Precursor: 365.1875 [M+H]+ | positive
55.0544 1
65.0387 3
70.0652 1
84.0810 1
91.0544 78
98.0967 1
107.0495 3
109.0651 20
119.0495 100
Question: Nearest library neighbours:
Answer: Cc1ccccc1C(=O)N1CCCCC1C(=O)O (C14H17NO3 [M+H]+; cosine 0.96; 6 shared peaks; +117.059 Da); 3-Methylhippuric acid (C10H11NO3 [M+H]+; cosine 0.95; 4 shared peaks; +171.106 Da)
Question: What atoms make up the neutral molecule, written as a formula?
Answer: C22H24N2O3
Question: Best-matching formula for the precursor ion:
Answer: C22H25N2O3+
Question: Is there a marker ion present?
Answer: 91.0544 = benzyl/tropylium
Question: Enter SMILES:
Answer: Cc1ccccc1C(=O)NC1CCN(C(=O)C2COc3ccccc32)CC1
Question: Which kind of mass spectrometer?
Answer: Orbitrap ID-X
Question: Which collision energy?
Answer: 60% (normalized)
